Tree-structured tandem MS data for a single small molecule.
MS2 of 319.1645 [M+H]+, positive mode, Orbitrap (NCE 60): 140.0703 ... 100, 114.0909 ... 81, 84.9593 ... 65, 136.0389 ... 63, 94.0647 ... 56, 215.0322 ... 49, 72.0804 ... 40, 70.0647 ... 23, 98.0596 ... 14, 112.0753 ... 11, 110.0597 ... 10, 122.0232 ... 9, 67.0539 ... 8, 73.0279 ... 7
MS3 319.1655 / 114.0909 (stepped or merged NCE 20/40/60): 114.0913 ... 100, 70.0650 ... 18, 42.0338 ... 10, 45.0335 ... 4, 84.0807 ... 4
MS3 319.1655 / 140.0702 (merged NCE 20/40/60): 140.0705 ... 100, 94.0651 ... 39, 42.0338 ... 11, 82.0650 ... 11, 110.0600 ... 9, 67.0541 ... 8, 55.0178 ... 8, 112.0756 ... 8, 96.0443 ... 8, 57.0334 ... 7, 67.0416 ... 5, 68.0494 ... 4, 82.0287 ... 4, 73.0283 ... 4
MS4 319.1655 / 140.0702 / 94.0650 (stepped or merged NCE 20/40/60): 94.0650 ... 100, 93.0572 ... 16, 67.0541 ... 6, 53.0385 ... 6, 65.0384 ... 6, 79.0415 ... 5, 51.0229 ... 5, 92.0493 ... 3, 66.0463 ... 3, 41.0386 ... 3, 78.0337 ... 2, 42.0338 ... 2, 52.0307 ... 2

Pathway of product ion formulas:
C17H23N2O4+, minus C11H11NO3 gives C6H12NO+
C17H23N2O4+, minus C10H13NO2 gives C7H10NO2+, minus CH2O2 gives C6H8N+
- What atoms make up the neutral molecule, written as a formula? C17H22N2O4
- Propose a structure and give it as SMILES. CCCOc1ccccc1N1C(=O)CC(N2CCOCC2)C1=O
